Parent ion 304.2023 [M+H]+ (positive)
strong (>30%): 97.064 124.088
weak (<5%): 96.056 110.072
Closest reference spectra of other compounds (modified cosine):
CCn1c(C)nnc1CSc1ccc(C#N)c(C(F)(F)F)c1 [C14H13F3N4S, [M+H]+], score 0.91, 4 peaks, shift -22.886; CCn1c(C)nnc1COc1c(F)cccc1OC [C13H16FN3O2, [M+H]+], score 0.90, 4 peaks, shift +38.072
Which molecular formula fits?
C17H25N3O2
Ion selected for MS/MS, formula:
C17H26N3O2+
Main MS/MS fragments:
124.088 C6H10N3+, 110.072 C5H8N3+, 97.064 C6H9O+
Please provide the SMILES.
CCn1c(C)nnc1COc1ccc(OC)cc1C(C)(C)C
Instrument:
Bruker timsTOF Pro 2
Collision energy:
60 eV
CCS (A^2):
179.4
